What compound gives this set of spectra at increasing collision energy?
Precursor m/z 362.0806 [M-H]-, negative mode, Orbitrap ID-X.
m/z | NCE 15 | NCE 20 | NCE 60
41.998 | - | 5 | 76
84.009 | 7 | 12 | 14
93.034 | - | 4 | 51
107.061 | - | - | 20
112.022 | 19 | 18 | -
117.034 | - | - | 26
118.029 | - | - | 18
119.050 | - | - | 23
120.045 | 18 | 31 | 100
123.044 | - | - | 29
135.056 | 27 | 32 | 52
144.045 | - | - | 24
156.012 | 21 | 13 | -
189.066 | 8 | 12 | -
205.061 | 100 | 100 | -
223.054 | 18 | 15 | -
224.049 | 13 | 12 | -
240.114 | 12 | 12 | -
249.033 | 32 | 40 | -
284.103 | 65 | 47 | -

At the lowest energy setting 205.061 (C10H9N2O3-) is the base peak; at the highest, 120.045 (C7H6NO-) is.
Question: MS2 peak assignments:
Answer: 284.103 C15H14N3O3-, 249.033 C11H9N2O3S-, 240.114 C14H14N3O-, 224.049 C9H10N3O2S-, 223.054 C10H11N2O2S-, 205.061 C10H9N2O3-, 189.066 C10H9N2O2-, 156.012 C6H6NO2S-
Question: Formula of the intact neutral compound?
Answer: C16H17N3O5S
Question: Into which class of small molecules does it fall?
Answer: Organoheterocyclic compounds > Lactams > Beta lactams
Question: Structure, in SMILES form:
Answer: CC1=C(C(=O)O)N2C(=O)C(NC(=O)C(N)c3ccc(O)cc3)C2SC1
Question: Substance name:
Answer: cefadroxil
